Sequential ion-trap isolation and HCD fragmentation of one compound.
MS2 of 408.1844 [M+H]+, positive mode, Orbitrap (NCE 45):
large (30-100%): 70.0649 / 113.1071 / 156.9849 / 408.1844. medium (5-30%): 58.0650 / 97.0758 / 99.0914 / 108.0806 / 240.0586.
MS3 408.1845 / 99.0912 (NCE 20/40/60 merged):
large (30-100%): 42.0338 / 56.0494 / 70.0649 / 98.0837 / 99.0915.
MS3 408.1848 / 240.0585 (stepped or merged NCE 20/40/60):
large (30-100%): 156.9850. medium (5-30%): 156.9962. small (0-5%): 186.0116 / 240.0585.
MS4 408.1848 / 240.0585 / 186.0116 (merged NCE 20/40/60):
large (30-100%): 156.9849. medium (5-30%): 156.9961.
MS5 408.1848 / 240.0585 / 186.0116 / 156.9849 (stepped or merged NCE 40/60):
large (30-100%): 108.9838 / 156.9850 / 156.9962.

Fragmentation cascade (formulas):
C21H28ClFN3O2+, minus C16H17ClFNO2 gives C5H11N2+
C21H28ClFN3O2+, minus C9H16N2O gives C12H12ClFNO+, minus C4H6 gives C8H6ClFNO+, minus CH3N gives C7H3ClFO+
Formula	C21H27ClFN3O2
Name	1-(4-{[1-(2-chloro-6-fluorobenzoyl)piperidin-4-yl]oxy}but-2-yn-1-yl)-4-methylpiperazine
Smiles	CN1CCN(CC#CCOC2CCN(C(=O)c3c(F)cccc3Cl)CC2)CC1
